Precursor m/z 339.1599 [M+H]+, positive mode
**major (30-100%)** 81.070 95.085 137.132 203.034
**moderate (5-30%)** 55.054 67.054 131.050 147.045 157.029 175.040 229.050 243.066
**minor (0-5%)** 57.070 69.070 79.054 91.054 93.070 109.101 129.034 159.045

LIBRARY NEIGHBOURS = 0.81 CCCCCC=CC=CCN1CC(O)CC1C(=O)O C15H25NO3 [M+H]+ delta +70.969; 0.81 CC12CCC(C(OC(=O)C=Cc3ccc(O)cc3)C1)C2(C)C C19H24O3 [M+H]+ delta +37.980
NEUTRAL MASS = 338.1518
FORMULA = C21H22O4
FRAGMENTS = 243.066 C14H11O4+, 203.034 C11H7O4+, 175.040 C10H7O3+, 157.029 C10H5O2+, 137.132 C10H17+, 81.070 C6H9+, 67.054 C5H7+, 55.054 C4H7+
DIAGNOSTIC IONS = 69.070 = prenyl cation; 57.070 = butyl cation
RDBE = 11
SMILES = CC(C)=CCCC(C)=CCOc1c2occc2cc2ccc(=O)oc12
NAME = 8-geranyloxypsoralen
REPORTED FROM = Glehnia littoralis, Tetradium daniellii, Angelica dahurica and others
INSTRUMENT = Orbitrap ID-X
COLLISION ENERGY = NCE 15/20/60 merged
